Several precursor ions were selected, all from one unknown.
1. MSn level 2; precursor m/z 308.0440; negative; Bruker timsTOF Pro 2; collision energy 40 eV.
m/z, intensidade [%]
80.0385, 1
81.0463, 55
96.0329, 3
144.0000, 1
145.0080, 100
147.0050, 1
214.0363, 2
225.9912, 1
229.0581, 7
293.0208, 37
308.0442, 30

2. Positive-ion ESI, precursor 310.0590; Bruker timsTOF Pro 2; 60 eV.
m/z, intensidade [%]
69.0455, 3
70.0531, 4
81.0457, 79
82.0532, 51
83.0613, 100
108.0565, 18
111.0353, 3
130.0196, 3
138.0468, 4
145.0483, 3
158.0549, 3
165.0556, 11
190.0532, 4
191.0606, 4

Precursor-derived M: 309.0513 from 308.0440 as [M-H]-; 309.0517 from 310.0590 as [M+H]+.
Molecular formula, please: C9H10F3N5O2S. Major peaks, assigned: from the [M+H]+ precursor, 111.0353 C5H4FN2+; 83.0613 C4H7N2+; 82.0532 C4H6N2+; 69.0455 C3H5N2+. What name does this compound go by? 1-methyl-N-[1-methyl-3-(trifluoromethyl)-1H-pyrazol-4-yl]-1H-imidazole-4-sulfonamide. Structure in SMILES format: Cn1cnc(S(=O)(=O)Nc2cn(C)nc2C(F)(F)F)c1.
